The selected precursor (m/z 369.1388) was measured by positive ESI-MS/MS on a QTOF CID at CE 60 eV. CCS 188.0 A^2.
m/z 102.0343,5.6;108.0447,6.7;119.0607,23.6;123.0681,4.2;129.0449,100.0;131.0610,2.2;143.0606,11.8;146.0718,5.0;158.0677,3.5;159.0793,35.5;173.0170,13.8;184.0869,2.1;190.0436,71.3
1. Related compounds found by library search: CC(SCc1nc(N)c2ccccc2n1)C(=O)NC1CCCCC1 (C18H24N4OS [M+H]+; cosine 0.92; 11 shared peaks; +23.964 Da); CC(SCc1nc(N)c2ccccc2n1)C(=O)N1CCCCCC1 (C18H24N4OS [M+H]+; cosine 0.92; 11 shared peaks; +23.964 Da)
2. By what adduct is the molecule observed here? [M+H]+
3. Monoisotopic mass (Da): 368.1307
4. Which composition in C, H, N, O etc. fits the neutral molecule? C19H20N4O2S
5. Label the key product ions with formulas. 190.0436 C9H8N3S+; 173.0170 C9H5N2S+; 129.0449 C8H5N2+
6. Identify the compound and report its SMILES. COc1ccc(NC(=O)C(C)SCc2nc(N)c3ccccc3n2)cc1
